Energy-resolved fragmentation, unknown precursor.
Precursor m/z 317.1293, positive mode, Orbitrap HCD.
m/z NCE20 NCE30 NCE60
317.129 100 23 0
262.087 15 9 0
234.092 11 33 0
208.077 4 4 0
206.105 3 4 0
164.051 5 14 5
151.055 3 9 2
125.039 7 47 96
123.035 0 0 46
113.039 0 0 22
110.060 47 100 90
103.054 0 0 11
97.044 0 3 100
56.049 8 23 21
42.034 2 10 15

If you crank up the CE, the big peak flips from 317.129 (C17H18FN2O3+) to 97.044 (C6H6F+).
Ion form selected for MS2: [M+H]+
Top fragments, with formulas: 164.051 C9H7FNO+; 125.039 C7H6FO+; 113.039 C6H6FO+; 110.060 C6H8NO+; 97.044 C6H6F+; 56.049 C3H6N+; 42.034 C2H4N+
What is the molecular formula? C17H17FN2O3
Deduced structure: Cc1cc(OC2CN(C(=O)COc3ccc(F)cc3)C2)ccn1
